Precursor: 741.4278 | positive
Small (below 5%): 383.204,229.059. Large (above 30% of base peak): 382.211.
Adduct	[2M+Na]+
Formula	C20H29N3O3
Rdbe	8
Smiles	NC(=O)COc1cccc(CNC(=O)N2CCC(C3CCCC3)CC2)c1
Instrument	Bruker timsTOF Pro 2
Collision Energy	stepped 20/40/60 eV
Ccs	276.7
